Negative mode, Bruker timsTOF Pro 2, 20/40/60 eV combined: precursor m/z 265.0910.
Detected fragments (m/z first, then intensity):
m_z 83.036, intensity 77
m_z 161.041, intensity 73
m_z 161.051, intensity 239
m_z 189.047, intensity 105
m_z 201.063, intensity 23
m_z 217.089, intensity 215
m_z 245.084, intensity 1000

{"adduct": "[M-H]-", "formula": "C12H12F2N4O", "smiles": "Cn1cnnc1NC(=O)CCc1ccc(F)cc1F"}
